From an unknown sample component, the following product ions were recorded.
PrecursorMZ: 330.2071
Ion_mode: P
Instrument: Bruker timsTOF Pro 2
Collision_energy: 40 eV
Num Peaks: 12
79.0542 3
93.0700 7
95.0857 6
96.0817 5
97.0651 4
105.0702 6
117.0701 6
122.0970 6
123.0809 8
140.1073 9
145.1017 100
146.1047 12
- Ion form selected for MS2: [M+H]+
- Formula: C20H27NO3
- Detected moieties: amide, alcohol, benzene ring
- SMILES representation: O=C(Cc1ccc2c(c1)CCCC2)NC1CC(O)C12CCOCC2
